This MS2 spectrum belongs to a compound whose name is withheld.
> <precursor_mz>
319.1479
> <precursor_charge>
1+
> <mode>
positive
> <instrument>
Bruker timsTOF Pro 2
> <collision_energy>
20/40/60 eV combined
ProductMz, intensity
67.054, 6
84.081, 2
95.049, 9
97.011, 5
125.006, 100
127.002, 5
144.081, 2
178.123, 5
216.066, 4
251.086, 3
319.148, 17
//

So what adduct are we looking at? [M+H-CH3OH]+. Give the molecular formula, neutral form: C18H26N2O3S. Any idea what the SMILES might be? COC(C)(C(=O)N1CCC(NC(=O)c2ccc(C)s2)CC1)C1CC1. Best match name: N-[1-(2-cyclopropyl-2-methoxypropanoyl)piperidin-4-yl]-5-methylthiophene-2-carboxamide.
